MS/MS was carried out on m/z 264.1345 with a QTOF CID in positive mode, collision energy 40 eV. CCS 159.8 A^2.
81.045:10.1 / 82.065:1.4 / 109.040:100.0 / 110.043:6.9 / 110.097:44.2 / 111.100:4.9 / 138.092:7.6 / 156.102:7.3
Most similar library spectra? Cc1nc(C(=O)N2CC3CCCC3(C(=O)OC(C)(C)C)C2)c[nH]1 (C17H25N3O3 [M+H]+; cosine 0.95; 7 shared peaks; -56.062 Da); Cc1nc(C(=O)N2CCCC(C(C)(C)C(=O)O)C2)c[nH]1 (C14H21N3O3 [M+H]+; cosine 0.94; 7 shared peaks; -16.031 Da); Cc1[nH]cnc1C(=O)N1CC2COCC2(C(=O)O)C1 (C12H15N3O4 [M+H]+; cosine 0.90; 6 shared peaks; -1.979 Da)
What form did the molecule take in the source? [M+H]+
Neutral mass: 263.1270
What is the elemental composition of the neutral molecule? C13H17N3O3
What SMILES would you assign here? Cc1nc(C(=O)N2CCC3(C(=O)O)CCCC23)c[nH]1
